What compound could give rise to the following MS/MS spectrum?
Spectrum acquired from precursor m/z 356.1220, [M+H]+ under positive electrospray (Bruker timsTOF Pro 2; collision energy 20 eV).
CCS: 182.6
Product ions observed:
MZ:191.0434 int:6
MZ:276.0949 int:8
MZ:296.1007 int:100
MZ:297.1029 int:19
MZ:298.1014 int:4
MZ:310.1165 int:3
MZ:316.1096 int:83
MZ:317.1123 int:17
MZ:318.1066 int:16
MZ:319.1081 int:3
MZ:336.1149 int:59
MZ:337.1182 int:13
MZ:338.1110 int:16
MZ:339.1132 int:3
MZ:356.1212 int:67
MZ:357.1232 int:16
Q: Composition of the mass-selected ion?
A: C16H17F3N3O3+
Q: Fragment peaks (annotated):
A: 338.1110 C16H15F3N3O2+; 336.1149 C16H16F2N3O3+; 316.1096 C16H15FN3O3+; 310.1165 C15H15F3N3O+; 296.1007 C14H13F3N3O+; 276.0949 C14H12F2N3O+; 191.0434 C7H6F3N2O+
Q: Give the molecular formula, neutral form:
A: C16H16F3N3O3
Q: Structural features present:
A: carboxylic acid, amide, benzene ring, pyrazole, trifluoromethyl
Q: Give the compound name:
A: 3-{4-[1-ethyl-5-(trifluoromethyl)-1H-pyrazole-4-amido]phenyl}propanoic acid
Q: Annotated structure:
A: CCn1ncc(C(=O)Nc2ccc(CCC(=O)O)cc2)c1C(F)(F)F
